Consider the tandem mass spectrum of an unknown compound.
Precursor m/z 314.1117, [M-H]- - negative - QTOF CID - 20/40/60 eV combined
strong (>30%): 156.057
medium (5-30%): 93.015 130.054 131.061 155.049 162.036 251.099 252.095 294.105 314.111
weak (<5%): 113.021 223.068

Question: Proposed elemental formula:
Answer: C17H15F2N3O
Question: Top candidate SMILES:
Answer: Cc1c(C(=O)NC(C)c2ccc(F)cc2F)ccc2cncn12
Question: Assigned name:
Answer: N-[1-(2,4-difluorophenyl)ethyl]-5-methylimidazo[1,5-a]pyridine-6-carboxamide
